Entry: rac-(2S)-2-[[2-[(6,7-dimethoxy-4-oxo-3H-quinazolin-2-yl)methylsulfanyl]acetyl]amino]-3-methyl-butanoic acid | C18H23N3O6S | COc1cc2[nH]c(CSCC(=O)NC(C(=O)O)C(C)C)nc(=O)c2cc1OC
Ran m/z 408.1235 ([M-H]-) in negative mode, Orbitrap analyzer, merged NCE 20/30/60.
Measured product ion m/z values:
408.1214, 5.9 C18H22N3O6S-
374.1335, 5.2
330.1438, 10.2
291.0425, 25.7
263.0475, 6.7
249.0320, 9.2
248.0242, 4.6
234.0086, 6.5
233.0009, 7.4 C10H5N2O3S-
219.0759, 7.3 C11H11N2O3-
205.0061, 3.8 C9H5N2O2S-
204.0524, 14.0
189.0291, 20.6 C9H5N2O3-
188.0372, 11.1 C7H10NO3S-
161.0343, 4.0 C8H5N2O2-
158.0810, 20.2 C7H12NO3-
144.0477, 100.0 C6H10NOS-
116.0707, 48.4 C5H10NO2-
72.9746, 18.5 C2HOS-
41.9979, 11.4 CNO-
